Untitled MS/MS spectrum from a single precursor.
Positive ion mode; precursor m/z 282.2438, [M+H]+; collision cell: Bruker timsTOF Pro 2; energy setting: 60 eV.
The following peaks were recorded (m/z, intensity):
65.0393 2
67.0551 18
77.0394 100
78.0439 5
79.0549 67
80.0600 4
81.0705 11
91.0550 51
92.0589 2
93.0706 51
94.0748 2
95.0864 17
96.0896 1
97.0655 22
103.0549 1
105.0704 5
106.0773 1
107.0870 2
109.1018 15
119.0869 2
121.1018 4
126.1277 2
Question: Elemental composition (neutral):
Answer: C17H31NO2
Question: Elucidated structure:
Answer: CC1CCC(O)(CNC2CCC3(CCCO3)CC2)CC1
Question: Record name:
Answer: 4-methyl-1-[({1-oxaspiro[4.5]decan-8-yl}amino)methyl]cyclohexan-1-ol
